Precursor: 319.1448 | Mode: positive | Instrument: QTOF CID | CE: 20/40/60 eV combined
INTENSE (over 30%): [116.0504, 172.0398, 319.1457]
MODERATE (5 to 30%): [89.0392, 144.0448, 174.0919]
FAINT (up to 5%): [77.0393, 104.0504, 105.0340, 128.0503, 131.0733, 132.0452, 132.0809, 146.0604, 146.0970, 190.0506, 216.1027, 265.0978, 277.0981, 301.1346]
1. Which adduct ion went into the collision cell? [M+H]+
2. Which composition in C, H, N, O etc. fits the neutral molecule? C20H18N2O2
3. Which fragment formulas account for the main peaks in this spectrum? 174.0919 C11H12NO+; 172.0398 C10H6NO2+; 144.0448 C9H6NO+; 116.0504 C8H6N+; 89.0392 C7H5+
4. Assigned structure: CC1CCc2ccccc2N1C(=O)c1coc(-c2ccccc2)n1
